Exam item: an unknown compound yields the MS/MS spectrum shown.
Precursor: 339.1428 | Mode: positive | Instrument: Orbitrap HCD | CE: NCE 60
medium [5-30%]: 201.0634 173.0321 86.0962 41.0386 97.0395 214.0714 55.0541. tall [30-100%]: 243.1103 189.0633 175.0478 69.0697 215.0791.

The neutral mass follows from [M+H]+ as 339.1428 - 1.0073 = 338.1355 Da.
Mass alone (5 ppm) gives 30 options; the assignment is C16H17F3N4O, error +0.2 ppm, RDBE 9.
The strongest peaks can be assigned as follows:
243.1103 C12H14F3N2+, loss of C4H4N2O
215.0791 C10H10F3N2+, loss of C6H8N2O
201.0634 C9H8F3N2+, loss of C7H10N2O
189.0633 C8H8F3N2+, loss of C8H10N2O
175.0478 C7H6F3N2+, loss of C9H12N2O
173.0321 C7H4F3N2+, loss of C9H14N2O
69.0697 C5H9+, loss of C11H9F3N4O
Fragment-to-structure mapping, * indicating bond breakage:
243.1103 *CC1CCN(c2ccnc(C(F)(F)F)c2)CC1
215.0791 *CCN(CC*)c1ccnc(C(F)(F)F)c1
In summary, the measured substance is FC(F)(F)c1cc(N2CCC(COc3cnccn3)CC2)ccn1, of composition C16H17F3N4O.
